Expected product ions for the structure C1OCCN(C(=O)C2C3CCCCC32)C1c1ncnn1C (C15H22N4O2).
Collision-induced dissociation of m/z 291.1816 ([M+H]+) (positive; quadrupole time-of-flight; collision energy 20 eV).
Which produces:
(291.182, 55) = C15H23N4O2+, (169.109, 33) = C7H13N4O+, (123.081, 100) = C8H11O+, (95.086, 16) = C7H11+, (84.056, 2) = C3H6N3+, (79.055, 6) = C6H7+
CCS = 171.6
